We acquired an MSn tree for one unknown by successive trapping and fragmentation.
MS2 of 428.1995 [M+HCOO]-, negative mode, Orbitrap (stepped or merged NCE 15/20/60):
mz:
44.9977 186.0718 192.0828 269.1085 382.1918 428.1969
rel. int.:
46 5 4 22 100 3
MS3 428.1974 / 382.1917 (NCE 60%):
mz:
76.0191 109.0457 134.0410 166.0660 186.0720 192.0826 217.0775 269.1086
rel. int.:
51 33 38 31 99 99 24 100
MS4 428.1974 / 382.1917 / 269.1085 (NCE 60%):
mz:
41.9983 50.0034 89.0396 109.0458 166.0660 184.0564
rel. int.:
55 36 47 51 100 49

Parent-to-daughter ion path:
C23H27FN3O4-, minus CH2O2 gives C22H25FN3O2-, minus C3H12FNO2 gives C19H13N2-
1. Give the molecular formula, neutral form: C22H26FN3O2
2. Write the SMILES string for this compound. Cc1c(F)cc(C(=O)NC2CC2)cc1-c1ccc(C(=O)NCC(C)(C)C)cn1
3. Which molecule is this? Losmapimod
